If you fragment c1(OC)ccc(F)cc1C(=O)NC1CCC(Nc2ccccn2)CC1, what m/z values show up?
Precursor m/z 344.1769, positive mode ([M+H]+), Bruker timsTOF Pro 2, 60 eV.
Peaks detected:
75.023 (int. 3)(C6H3+) 77.039 (int. 7)(C6H5+) 78.034 (int. 15)(C5H4N+) 79.054 (int. 10)(C6H7+) 81.070 (int. 12)(C6H9+) 82.021 (int. 2)(C5H3F+) 95.030 (int. 33)(C6H4F+) 95.061 (int. 18)(C5H7N2+) 97.045 (int. 11)(C6H6F+) 110.017 (int. 23) 119.061 (int. 3) 125.040 (int. 4)(C7H6FO+) 133.076 (int. 4)(C8H9N2+) 138.012 (int. 12) 153.035 (int. 100)(C8H6FO2+)
CCS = 182.2
